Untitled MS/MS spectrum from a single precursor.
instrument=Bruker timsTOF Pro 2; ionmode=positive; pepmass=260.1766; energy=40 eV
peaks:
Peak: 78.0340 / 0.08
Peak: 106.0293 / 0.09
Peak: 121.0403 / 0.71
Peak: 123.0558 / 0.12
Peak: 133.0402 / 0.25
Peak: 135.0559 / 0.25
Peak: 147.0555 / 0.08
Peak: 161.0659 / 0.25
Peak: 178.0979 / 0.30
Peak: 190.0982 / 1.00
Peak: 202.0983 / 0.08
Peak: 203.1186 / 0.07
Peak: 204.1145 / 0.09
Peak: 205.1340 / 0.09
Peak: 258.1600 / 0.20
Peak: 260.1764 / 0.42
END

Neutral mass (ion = [M+H]+): 260.1766 - 1.0073 = 259.1693 Da.
10 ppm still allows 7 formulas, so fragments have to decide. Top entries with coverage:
C12H22FN3O2 -1.1 ppm, 2%
C15H21N3O +3.3 ppm, 93%
C10H21F4N3 +8.3 ppm, 5%
C8H18FN9 +9.3 ppm, 8%
The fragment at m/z 204.1145 argues against C8H18FN9, since only C15H21N3O gives a fit, namely C11H14N3O+.
Formula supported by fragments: C15H21N3O, +3.3 ppm, RDBE 7.
Fragment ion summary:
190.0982 C10H12N3O+, loss of C5H10
178.0979 C9H12N3O+, loss of C6H10
135.0559 C7H7N2O+, loss of C8H15N
133.0402 C7H5N2O+, loss of C8H17N
121.0403 C6H5N2O+, loss of C9H17N
Substructures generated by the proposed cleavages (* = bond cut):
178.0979 *N(*)c1ccc(C(=O)NCC=C)cn1
135.0559 *CNC(=O)c1ccc(*)nc1
133.0402 *CNC(=O)c1ccc(*)nc1
121.0403 *NC(=O)c1ccc(*)nc1
Taken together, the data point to 6-(azepan-1-yl)-N-(prop-2-en-1-yl)pyridine-3-carboxamide (C15H21N3O; C=CCNC(=O)c1ccc(N2CCCCCC2)nc1).
